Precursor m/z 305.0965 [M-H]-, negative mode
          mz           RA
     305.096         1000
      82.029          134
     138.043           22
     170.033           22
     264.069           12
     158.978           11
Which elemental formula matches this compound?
C15H18N2O3S
Structure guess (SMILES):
Cc1oncc1C(=O)NCC1(c2cccs2)CCOCC1
Instrument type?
Orbitrap ID-X
Which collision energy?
NCE 20%
